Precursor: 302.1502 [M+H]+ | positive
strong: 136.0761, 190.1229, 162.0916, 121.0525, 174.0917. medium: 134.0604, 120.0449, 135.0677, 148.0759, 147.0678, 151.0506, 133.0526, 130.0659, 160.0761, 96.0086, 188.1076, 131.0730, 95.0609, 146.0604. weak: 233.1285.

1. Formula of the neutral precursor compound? C16H19N3O3
2. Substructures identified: amide; methoxy; aniline nitrogen; benzene ring; piperidine
3. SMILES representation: COc1ccccc1N1CCC(NC(=O)c2ccon2)CC1
4. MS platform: Bruker timsTOF Pro 2
5. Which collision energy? 40 eV
6. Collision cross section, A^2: 168.6
